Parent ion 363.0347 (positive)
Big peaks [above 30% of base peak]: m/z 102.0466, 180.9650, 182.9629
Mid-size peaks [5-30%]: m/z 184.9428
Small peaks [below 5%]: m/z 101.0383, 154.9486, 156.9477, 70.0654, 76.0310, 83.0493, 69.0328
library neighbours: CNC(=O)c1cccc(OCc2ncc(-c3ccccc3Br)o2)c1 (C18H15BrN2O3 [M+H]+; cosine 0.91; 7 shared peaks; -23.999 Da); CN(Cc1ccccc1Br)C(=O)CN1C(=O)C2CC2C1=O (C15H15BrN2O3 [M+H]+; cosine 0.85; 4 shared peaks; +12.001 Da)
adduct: [M+H]+
formula: C16H15BrN2O3
rdbe: 10
smiles: CC1(C)CC(=O)N(Cc2ncc(-c3ccc(Br)cc3)o2)C1=O
instrument: Bruker timsTOF Pro 2
collision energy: 60 eV
ccs: 181.4
